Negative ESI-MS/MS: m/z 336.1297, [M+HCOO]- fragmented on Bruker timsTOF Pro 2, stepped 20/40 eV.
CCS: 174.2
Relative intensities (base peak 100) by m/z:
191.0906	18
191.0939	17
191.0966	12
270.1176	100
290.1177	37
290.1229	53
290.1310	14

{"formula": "C11H16F3N5O", "smiles": "Cn1c(CNC(=O)NCC(F)(F)F)nnc1C1CCC1"}
